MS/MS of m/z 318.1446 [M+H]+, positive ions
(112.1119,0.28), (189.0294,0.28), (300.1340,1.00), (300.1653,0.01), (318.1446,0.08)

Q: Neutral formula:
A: C16H19N3O4
Q: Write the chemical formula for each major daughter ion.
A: 300.1340 C16H18N3O3+; 189.0294 C9H5N2O3+; 112.1119 C7H14N+
Q: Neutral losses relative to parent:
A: H2O (water) to 300.1340
Q: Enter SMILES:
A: C(=O)(c1ccc2[nH]c(=O)c(=O)[nH]c2c1)N1CCCC1C(C)(C)O
Q: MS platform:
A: Orbitrap ID-X
Q: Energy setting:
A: NCE 15
